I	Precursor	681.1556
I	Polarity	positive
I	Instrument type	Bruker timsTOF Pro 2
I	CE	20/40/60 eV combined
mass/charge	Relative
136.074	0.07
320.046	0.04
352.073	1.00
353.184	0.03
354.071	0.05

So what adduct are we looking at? [2M+Na]+
Neutral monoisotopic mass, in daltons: 329.0830
Write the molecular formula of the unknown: C15H17ClFNO4
Q: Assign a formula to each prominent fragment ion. 136.074 C6H11NNaO+
Any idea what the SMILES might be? COCC1(C(=O)O)CCCN1C(=O)c1ccc(C)c(Cl)c1F
